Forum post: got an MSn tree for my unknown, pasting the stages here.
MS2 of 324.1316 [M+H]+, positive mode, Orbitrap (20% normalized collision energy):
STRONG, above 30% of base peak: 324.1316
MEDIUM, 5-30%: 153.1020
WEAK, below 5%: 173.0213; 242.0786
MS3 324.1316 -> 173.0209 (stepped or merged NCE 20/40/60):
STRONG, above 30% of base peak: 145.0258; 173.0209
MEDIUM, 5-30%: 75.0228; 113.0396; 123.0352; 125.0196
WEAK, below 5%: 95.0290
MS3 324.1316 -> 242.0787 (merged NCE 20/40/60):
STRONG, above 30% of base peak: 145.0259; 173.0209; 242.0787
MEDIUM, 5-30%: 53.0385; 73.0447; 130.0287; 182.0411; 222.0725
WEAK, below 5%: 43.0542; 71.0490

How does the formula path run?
C16H17F3N3O+ -(C8H13N3)-> C8H4F3O+
C16H17F3N3O+ -(C4H6N2)-> C12H11F3NO+
Q: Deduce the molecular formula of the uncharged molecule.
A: C16H16F3N3O
Q: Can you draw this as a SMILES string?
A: Cc1cnn(CC2CN(C(=O)c3ccccc3C(F)(F)F)C2)c1
Q: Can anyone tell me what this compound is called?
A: 4-methyl-1-({1-[2-(trifluoromethyl)benzoyl]azetidin-3-yl}methyl)-1H-pyrazole
